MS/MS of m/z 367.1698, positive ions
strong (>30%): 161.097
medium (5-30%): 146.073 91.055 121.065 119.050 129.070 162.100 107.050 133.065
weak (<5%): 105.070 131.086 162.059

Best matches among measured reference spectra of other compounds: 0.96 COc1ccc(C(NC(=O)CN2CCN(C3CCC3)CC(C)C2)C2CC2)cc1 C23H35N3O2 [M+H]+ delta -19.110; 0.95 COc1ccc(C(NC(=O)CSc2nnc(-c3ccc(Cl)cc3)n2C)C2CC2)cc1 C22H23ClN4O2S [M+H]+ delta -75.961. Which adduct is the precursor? [M+H]+. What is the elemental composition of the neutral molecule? C18H26N2O4S. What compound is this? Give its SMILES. COc1ccc(C(NC(=O)N(CCS(C)(=O)=O)C2CC2)C2CC2)cc1. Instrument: Bruker timsTOF Pro 2. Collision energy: 40 eV. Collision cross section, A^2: 185.5.
